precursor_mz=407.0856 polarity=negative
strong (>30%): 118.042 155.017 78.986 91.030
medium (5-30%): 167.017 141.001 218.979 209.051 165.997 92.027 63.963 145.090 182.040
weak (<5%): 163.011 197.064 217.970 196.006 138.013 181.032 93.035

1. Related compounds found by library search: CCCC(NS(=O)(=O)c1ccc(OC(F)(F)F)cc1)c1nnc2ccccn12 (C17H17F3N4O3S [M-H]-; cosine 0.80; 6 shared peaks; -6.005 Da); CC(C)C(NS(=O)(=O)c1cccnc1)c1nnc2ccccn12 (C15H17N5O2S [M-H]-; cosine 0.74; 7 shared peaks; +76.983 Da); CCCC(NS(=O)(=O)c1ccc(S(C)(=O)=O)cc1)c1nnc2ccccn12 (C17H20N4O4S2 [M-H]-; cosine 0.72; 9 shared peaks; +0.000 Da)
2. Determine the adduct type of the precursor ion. [M-H]-
3. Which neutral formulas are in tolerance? C17H20N4O4S2 (+0.7 ppm), C14H25Cl2F2N2O3P (-4.7 ppm), C15H17FN8OS2 (-5.4 ppm), C16H23F2N2O2PS2 (+5.4 ppm), C17H23ClFO6P (+5.9 ppm); 229 CHNOPSFCl formulas within 10 ppm
4. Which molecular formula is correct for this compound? C17H20N4O4S2
5. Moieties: sulfone; sulfonamide; benzene ring; pyridine
6. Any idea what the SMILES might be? CCCC(NS(=O)(=O)c1cccc(S(C)(=O)=O)c1)c1nnc2ccccn12
7. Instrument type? Bruker timsTOF Pro 2
8. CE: 60 eV
9. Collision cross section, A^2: 186.6
